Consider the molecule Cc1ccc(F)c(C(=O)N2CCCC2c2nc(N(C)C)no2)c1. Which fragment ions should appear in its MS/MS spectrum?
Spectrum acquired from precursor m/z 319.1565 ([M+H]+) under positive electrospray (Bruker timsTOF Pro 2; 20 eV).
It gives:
strong (>30%): 137.040 [C8H6FO+] 166.098 [C8H12N3O+] 206.098 [C12H13FNO+]
medium (5-30%): 234.093 319.157 [C16H20FN4O2+]
weak (<5%): 71.061 96.045 250.099
